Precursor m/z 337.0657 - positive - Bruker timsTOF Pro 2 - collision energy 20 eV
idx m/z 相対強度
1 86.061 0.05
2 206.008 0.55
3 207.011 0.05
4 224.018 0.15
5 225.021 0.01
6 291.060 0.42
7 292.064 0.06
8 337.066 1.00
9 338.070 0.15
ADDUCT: [M+H]+
FORMULA: C15H13FN2O4S
SMILES: O=C(O)C1CN(C(=O)c2csc(-c3ccccc3F)n2)CCO1
